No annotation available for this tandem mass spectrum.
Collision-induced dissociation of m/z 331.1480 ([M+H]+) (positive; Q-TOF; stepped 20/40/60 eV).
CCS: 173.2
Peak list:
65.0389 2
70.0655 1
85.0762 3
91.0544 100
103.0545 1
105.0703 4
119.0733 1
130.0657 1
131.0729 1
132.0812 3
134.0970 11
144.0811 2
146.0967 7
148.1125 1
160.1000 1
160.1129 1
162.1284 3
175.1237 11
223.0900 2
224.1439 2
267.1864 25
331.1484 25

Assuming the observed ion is [M+H]+, M is 331.1480 - 1.0073 = 330.1407 Da.
Formula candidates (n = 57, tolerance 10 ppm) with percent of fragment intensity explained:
C16H16F2N6 +0.8 ppm, 85%
C18H22N2O2S +1.6 ppm, 98%
C13H17F3N6O -2.6 ppm, 85%
C15H21ClF2N4 -4.7 ppm, 85%
C11H19FN8OS +6.3 ppm, 86%
The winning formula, C18H22N2O2S, shows a +1.6 ppm deviation and RDBE 9.
Subformula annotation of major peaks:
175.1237 C11H15N2+, loss of C7H8O2S
162.1284 C11H16N+, loss of C7H7NO2S
146.0967 C10H12N+, loss of C8H11NO2S
134.0970 C9H12N+, loss of C9H11NO2S
105.0703 C8H9+, loss of C10H14N2O2S
91.0544 C7H7+, loss of C11H16N2O2S; benzyl/tropylium
Fragment-to-structure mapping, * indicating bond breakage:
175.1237 *N1CCN(C)CC1c1ccccc1
162.1284 *CCN(C)CC(*)c1ccccc1
146.0967 *CN(C)CC(*)c1ccccc1
134.0970 *C(CN(*)C)c1ccccc1
Note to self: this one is CN1CCN(S(=O)(=O)Cc2ccccc2)C(c2ccccc2)C1, C18H22N2O2S.
Stereochemistry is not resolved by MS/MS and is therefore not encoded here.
